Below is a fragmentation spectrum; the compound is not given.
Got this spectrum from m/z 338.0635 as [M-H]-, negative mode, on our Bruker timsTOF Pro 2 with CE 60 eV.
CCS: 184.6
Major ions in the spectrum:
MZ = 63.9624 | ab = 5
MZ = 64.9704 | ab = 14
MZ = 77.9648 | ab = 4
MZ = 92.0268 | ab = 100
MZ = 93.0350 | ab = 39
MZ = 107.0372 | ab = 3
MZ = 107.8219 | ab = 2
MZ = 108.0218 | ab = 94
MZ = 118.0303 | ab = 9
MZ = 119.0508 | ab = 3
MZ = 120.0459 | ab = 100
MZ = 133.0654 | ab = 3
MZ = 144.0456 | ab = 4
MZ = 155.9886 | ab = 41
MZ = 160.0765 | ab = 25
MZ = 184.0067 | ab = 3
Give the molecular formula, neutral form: C14H17N3O3S2. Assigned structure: Cc1nnc(COc2ccc(S(=O)(=O)NCC3CC3)cc2)s1.
